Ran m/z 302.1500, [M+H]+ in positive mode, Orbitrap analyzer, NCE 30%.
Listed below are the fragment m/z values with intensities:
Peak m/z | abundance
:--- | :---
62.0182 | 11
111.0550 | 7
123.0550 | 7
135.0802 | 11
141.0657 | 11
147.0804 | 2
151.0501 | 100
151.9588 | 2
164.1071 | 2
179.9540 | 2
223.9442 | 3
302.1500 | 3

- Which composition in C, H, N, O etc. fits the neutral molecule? C16H19N3O3
- 2D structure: n1(CC(=O)NCCc2ccc(OC)cc2)cncc(C)c1=O
